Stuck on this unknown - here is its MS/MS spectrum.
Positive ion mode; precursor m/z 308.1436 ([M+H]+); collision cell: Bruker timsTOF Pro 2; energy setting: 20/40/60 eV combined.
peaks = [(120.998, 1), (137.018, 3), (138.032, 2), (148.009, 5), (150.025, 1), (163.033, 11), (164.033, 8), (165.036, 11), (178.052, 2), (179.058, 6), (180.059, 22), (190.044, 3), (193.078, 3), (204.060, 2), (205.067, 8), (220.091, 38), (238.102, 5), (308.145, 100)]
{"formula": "C15H21N3O2S", "smiles": "c12ncnc(NC(C)COC3CCOC3)c1cc(CC)s2"}
